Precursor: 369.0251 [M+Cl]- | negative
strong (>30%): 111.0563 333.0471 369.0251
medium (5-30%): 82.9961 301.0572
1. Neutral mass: 334.0543
2. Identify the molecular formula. C16H15ClN2O2S
3. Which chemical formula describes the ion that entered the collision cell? C16H15Cl2N2O2S-
4. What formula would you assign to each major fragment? 333.0471 C16H14ClN2O2S-, 111.0563 C5H7N2O-, 82.9961 C4H3S-
5. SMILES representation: O=C(NCC1CC(=O)N(c2ccc(Cl)cc2)C1)c1cccs1
6. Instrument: Orbitrap ID-X
7. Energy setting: NCE 15/20/60 merged
